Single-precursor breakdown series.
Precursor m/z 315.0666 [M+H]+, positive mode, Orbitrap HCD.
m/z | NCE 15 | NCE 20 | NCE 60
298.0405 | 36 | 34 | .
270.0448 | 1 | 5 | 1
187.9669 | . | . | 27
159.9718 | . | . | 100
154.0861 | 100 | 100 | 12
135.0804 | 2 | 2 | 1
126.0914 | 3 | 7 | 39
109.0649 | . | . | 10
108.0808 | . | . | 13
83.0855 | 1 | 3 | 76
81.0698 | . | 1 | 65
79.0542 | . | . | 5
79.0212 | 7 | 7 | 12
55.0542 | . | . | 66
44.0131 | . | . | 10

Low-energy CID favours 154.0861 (C8H12NO2+), whereas high-energy CID favours 159.9718 (C6H4Cl2N+).
fragments: 298.0405 C14H14Cl2NO2+, 187.9669 C7H4Cl2NO+, 159.9718 C6H4Cl2N+, 154.0861 C8H12NO2+, 126.0914 C7H12NO+, 109.0649 C7H9O+, 108.0808 C7H10N+, 83.0855 C6H11+
formula: C14H16Cl2N2O2
smiles: NC(=O)C1CCCCC1C(=O)Nc1ccc(Cl)c(Cl)c1
name: Lu AF21934
